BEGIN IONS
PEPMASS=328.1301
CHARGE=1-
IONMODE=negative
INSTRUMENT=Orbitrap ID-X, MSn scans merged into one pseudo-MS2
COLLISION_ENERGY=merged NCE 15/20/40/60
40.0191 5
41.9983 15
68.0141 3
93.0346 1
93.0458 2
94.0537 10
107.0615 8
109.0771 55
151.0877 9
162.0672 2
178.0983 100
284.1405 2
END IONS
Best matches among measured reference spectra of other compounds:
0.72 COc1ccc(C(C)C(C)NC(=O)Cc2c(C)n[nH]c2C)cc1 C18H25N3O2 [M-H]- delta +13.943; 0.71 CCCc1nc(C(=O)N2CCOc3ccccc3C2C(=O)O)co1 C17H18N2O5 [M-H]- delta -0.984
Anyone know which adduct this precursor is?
[M-H]-
Possible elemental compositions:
C17H19N3O4 (-0.5 ppm), C9H21ClFN7O3 (-1.4 ppm), C12H20ClN7O2 (+2.1 ppm), C10H19N9O2S (-2.6 ppm); 24 CHNOPSFCl formulas within 5 ppm
Provide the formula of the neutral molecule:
C17H19N3O4
Determine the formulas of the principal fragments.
178.0983 C9H12N3O-, 151.0877 C8H11N2O-, 109.0771 C6H9N2-, 94.0537 C5H6N2-, 41.9983 CNO-
List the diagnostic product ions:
41.9983 = cyanate
What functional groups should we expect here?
carboxylic acid, amide, benzene ring, pyrazole
In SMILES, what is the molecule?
Cc1nn(C)c(C)c1C(=O)N1CCOc2ccccc2C1C(=O)O
